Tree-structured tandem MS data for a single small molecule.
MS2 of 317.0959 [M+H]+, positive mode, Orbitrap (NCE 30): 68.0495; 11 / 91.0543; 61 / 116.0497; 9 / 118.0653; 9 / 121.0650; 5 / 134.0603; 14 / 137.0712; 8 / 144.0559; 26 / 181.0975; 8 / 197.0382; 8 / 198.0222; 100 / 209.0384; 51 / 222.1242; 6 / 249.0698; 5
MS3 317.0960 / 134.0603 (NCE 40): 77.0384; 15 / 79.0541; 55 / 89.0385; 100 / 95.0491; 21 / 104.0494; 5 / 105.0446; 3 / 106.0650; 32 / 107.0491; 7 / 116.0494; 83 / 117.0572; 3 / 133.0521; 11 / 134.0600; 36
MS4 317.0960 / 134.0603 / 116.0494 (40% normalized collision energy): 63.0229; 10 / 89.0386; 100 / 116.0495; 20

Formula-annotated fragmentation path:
C16H17N2O3S+, minus C8H9NO2S gives C8H8NO+, minus H2O gives C8H6N+
{"formula": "C16H16N2O3S", "smiles": "Cc1cccc(S(=O)(=O)N2CC3C4C=CC(O4)C3C2)c1C#N"}
